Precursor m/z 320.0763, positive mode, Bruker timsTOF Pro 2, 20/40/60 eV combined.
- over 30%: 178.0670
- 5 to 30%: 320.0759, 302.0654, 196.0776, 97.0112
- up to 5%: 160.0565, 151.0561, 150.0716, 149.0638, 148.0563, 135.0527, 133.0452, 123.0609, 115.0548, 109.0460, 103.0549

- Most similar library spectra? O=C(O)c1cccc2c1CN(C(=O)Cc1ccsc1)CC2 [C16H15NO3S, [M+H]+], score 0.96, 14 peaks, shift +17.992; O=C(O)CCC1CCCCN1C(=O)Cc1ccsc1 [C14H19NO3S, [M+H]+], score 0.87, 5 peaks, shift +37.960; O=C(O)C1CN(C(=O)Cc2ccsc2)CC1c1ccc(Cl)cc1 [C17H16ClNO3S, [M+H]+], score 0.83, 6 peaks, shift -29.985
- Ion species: [M+H]+
- Monoisotopic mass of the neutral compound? 319.0678
- Formula: C16H14FNO3S
- Losses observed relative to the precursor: H2O (water) to 302.0654
- Detected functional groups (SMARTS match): carboxylic acid, amide, benzene ring, thiophene, aryl fluoride
- SMILES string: O=C(O)c1ccc(F)c2c1CN(C(=O)Cc1ccsc1)CC2
